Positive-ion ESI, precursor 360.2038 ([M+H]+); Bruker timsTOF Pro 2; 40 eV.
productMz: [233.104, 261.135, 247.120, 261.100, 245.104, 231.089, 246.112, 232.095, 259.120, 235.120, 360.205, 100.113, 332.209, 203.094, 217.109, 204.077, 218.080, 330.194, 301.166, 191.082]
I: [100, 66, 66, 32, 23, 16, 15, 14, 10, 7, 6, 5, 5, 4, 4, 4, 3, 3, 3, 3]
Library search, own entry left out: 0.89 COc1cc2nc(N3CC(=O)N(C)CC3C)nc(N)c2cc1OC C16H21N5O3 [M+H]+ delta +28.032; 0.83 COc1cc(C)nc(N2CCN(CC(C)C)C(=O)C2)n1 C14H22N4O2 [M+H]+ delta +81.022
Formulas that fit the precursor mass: C13H28F3N5OS (-0.4 ppm), C15H26FN5O4 (-1.0 ppm), C18H25N5O3 (+2.2 ppm), C17H30ClN3O3 (-2.9 ppm), C18H28ClF2N3 (+7.1 ppm); 39 CHNOPSFCl formulas within 10 ppm
Molecular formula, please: C18H25N5O3
Which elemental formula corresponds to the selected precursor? C18H26N5O3+
Annotation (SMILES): COc1cc2nc(N3CCN(CC(C)C)C(=O)C3)nc(N)c2cc1OC
